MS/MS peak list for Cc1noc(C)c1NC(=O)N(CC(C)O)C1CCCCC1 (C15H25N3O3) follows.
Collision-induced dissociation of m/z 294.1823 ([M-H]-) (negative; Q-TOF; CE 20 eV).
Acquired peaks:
70.0290:150 98.0243:144 111.0559:207 138.0435:865 138.1291:307 250.1547:71 252.1714:90 294.1824:999
